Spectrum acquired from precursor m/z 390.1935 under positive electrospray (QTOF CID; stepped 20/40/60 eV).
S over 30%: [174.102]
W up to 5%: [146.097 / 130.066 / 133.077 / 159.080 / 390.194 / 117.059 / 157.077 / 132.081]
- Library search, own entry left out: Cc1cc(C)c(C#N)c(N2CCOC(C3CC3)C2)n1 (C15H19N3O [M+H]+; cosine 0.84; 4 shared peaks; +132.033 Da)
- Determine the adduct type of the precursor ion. [M+H]+
- Deduce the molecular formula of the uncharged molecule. C22H23N5O2
- Structure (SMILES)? Cn1cc(-c2ccccc2)c(NC(=O)NCc2cccc(N3CCCC3=O)c2)n1
